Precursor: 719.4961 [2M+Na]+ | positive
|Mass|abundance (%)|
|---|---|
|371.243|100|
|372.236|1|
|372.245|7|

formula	C19H32N4O2
rdbe	6
instrument	Bruker timsTOF Pro 2
collision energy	20/40/60 eV combined
ccs	278.1
